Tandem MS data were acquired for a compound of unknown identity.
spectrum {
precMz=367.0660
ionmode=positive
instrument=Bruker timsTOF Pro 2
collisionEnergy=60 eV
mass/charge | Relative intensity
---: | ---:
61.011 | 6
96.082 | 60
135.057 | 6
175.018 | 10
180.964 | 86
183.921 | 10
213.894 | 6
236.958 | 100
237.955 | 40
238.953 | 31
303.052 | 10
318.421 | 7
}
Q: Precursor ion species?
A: [M+H]+
Q: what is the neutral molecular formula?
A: C16H19BrN2O3
Q: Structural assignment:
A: Cc1cc(Br)c2oc(C(=O)N3CCC(O)(CN)CC3)cc2c1
Q: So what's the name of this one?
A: 4-(aminomethyl)-1-(7-bromo-5-methyl-1-benzofuran-2-carbonyl)piperidin-4-ol
